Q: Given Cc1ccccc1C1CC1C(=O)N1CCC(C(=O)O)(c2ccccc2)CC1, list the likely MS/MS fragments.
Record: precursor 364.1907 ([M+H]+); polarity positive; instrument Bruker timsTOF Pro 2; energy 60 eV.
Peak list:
- dominant: 144.058 [C10H8O+] 141.071 [C11H9+] 131.086 [C10H11+] 116.063 [C9H8+] 115.055 [C9H7+] 91.055 [C7H7+]
- intermediate: 159.081 [C11H11O+] 129.071 [C10H9+] 128.062 [C10H8+] 105.071 [C8H9+]
- minor: 169.076 [C8H11NO3+] 160.112 [C11H14N+] 127.055 [C10H7+] 103.056 [C8H7+] 89.039 [C7H5+]
